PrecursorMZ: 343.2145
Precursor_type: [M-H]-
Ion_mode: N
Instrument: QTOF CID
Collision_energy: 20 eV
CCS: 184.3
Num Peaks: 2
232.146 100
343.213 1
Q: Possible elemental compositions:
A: C19H28N4O2 (+1.6 ppm), C14H28F4N4O (+5.4 ppm), C16H32N4O2S (-8.2 ppm); 24 CHNOPSFCl formulas within 10 ppm
Q: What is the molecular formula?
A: C19H28N4O2
Q: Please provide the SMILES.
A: C1(C(=O)NC(C)c2ccncc2)CCCN(C(=O)NC2CCCC2)C1
